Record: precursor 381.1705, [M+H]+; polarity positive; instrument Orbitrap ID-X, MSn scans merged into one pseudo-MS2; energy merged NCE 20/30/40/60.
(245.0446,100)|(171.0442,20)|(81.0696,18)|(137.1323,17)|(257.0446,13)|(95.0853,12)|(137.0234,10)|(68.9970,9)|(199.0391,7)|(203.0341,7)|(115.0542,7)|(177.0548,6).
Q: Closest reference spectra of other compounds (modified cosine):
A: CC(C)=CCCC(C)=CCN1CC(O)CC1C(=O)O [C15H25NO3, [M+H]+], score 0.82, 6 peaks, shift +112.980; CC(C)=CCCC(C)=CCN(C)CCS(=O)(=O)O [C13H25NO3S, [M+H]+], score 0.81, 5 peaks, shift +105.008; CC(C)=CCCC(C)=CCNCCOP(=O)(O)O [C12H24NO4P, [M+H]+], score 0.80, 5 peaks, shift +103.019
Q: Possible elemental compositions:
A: C15H26ClFN4O4 (+1.5 ppm), C12H27ClF2N4O5 (-1.5 ppm), C23H24O5 (+2.2 ppm); 46 CHNOPSFCl formulas within 5 ppm
Q: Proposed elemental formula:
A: C23H24O5
Q: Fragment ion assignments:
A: 245.0446 C13H9O5+; 137.1323 C10H17+; 81.0696 C6H9+
Q: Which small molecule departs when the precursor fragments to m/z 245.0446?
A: C10H16
Q: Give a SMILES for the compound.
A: CC(C)=CCCC(C)=CCOc1ccc2oc3cc(O)cc(O)c3c(=O)c2c1
Q: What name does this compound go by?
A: 7-[(2E)-3,7-dimethylocta-2,6-dienoxy]-1,3-dihydroxyxanthen-9-one
